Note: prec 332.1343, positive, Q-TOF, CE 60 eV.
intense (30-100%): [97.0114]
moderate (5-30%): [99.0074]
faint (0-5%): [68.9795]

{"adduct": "[M+H]+", "candidate_formulas": "C16H18FN5S (+1.0 ppm), C8H22FN7O2S2 (+3.0 ppm), C18H16F3N3 (-7.9 ppm); 51 CHNOPSFCl formulas within 10 ppm", "formula": "C16H18FN5S", "fragments": "97.0114 C5H5S+", "groups": "tertiary amine, nitrile, pyrrolidine, thiophene", "smiles": "s1cccc1CN1CC(F)CC1CN(C)c1cnc(C#N)cn1"}
